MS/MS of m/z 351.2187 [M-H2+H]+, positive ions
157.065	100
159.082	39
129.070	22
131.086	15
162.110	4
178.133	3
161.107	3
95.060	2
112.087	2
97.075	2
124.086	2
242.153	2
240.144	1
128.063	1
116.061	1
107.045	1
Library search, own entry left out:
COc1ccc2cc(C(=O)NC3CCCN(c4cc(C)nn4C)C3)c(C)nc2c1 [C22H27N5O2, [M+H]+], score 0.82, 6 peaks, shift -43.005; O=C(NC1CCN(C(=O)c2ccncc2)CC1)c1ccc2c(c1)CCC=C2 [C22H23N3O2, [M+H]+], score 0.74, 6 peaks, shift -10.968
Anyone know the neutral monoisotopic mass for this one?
352.2263
Empirical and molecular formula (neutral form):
C21H28N4O
Main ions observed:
159.082 C11H11O+; 157.065 C11H9O+; 129.070 C10H9+
Structure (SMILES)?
Cc1cc(N2CCCC(NC(=O)c3ccc(C)c4c3CCC4)C2)n(C)n1
MS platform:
Bruker timsTOF Pro 2
Collision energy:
40 eV
Collision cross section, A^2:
185.2
